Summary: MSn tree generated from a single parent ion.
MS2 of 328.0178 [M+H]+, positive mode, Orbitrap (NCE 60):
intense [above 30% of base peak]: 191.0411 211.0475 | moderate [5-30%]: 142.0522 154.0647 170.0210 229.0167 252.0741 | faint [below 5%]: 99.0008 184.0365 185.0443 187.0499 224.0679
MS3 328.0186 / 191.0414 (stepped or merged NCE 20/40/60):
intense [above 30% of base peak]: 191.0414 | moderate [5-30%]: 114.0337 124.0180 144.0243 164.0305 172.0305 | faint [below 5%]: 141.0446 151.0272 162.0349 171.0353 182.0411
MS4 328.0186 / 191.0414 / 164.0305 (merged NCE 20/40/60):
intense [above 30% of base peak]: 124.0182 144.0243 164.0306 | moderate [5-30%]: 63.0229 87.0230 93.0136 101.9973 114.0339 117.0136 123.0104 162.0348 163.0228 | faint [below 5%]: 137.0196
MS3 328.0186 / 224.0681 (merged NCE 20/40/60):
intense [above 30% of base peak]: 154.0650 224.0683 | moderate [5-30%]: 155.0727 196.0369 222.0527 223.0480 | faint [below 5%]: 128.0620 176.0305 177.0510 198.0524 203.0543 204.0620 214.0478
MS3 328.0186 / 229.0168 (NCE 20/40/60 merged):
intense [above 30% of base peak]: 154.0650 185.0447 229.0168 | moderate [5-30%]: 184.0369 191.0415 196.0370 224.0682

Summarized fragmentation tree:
C13H9F3N3S2+, minus C3H3N2S gives C10H6F3NS+
Q: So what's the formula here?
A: C13H8F3N3S2
Q: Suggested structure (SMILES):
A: Cc1nnc(Sc2ccnc3cc(C(F)(F)F)ccc23)s1
